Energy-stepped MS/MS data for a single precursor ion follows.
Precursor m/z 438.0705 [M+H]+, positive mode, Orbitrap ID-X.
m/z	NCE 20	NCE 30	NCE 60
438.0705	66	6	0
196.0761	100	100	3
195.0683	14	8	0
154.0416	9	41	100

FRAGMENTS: 195.0683 C10H12ClN2+; 154.0416 C8H9ClN+
FORMULA: C19H20ClN3O3S2
SMILES: CCc1cc(-c2csc(S(=O)(=O)N3CCN(c4ccc(Cl)cc4)CC3)c2)on1
NAME: 1-(4-CHLOROPHENYL)-4-{[4-(3-ETHYL-1,2-OXAZOL-5-YL)THIOPHEN-2-YL]SULFONYL}PIPERAZINE
